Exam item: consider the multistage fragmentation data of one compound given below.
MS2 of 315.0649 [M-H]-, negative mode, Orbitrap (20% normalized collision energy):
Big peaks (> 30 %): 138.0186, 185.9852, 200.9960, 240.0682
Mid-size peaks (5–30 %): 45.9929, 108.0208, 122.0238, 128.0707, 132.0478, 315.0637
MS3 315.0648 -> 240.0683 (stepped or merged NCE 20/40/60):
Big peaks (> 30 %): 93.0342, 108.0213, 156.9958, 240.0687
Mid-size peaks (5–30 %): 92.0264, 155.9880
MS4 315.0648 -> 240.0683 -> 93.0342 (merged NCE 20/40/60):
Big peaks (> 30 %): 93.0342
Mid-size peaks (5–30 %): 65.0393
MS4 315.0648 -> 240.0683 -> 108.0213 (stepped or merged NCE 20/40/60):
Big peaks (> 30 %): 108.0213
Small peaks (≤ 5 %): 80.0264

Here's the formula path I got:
C12H15N2O6S- -(CHNO3)-> C11H14NO3S- -(C5H9NO2S)-> C6H5O-
Formula: C12H16N2O6S
Smiles: O=S(=O)(NC(CC(C)C)C(=O)O)c1ccccc1[N+](=O)[O-]
